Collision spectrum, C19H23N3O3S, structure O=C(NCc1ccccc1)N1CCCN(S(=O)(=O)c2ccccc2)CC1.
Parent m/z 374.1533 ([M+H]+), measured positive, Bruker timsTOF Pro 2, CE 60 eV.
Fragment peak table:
>30%: 77.0387 [C6H5+]; 91.0546 [C7H7+]; 99.0921 [C5H11N2+] | 5-30%: 68.0496 [C4H6N+]; 70.0652 [C4H8N+]; 85.0760 [C4H9N2+]; 141.0009 [C6H5O2S+]; 184.0427 [C8H10NO2S+]
CCS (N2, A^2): 183.1
